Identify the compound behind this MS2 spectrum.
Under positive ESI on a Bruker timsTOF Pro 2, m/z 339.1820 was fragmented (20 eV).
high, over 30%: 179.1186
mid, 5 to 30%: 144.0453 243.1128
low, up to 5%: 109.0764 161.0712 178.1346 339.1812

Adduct [M+H]+ -> M = 339.1820 - 1.0073 = 338.1747 Da
Accurate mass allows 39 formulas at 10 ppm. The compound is C19H22N4O2 (+1.3 ppm, 11 rings plus double bonds).
Sub-formulas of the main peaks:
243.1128 C14H15N2O2+, loss of C5H8N2
179.1186 C10H15N2O+, loss of C9H8N2O
144.0453 C9H6NO+, loss of C10H17N3O
Substructures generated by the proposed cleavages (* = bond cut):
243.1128 *C1OCCCC1NC(=O)c1cccc2cc[nH]c12
179.1186 *C1CCCOC1c1cnn(CC)c1
144.0453 *C(=O)c1cccc2cc[nH]c12
Our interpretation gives N-[(2R,3S)-2-(1-ethyl-1H-pyrazol-4-yl)oxan-3-yl]-1H-indole-7-carboxamide (C19H22N4O2): C1(NC(=O)c2cccc3cc[nH]c23)CCCOC1c1cnn(CC)c1
